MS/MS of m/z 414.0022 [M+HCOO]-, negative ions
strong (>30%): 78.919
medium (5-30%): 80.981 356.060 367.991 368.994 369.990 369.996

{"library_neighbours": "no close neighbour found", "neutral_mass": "369.0034", "formula": "C15H16BrNO3S", "fragments": "80.981 C4HS-, 78.919 Br-", "smiles": "CCOc1ccc(CNC(=O)c2csc(Br)c2)cc1OC", "instrument": "Bruker timsTOF Pro 2", "collision_energy": "stepped 20/40/60 eV", "ccs": "191.4"}
